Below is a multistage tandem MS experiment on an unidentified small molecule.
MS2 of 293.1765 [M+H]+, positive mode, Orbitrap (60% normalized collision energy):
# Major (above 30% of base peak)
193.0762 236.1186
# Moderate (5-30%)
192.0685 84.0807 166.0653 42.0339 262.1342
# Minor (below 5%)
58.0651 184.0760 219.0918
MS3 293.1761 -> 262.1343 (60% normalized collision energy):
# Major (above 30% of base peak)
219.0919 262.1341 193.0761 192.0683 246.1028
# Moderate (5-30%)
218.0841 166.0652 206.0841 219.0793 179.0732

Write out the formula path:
C18H21N4+ -(CH5N)-> C17H16N3+
Q: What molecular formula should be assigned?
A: C18H20N4
Q: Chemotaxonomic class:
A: Benzodiazepines / Dibenzodiazepines
Q: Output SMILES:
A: c1cccc2c1C(N1CCN(C)CC1)=Nc1ccccc1N2
Q: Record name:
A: Deschloroclozapine
